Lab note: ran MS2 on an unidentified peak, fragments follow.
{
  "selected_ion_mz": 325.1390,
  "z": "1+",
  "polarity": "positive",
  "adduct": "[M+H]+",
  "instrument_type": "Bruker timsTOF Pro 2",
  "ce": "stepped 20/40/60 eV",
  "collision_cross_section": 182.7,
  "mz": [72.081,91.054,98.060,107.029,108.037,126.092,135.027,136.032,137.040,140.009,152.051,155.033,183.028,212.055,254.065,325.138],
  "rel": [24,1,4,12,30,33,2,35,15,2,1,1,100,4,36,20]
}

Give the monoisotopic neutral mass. 324.1308
Precursor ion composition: C16H22FN2O2S+
Peak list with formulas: 254.065 C12H13FNO2S+, 183.028 C9H8FOS+, 136.032 C8H5FO+
Propose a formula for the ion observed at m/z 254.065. C12H13FNO2S+
Mass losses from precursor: C4H9N (pyrrolidine) to 254.065
Composition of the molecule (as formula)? C16H21FN2O2S
Equivalents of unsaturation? 7
Can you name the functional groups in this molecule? amide; thioether; benzene ring; pyrrolidine; aryl fluoride
Give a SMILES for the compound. CSCc1cc(C(=O)NCCC(=O)N2CCCC2)ccc1F
